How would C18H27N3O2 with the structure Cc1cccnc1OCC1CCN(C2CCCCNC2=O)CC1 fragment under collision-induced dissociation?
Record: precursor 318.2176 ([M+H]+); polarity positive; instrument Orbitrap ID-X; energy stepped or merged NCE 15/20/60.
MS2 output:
(69.0695 3.2); (70.0647 2.6);
(84.0804 14.9); (98.0960 15.4);
(113.1070 3.2); (141.1020 2.8);
(209.1649 100.0); (318.2178 6.2)
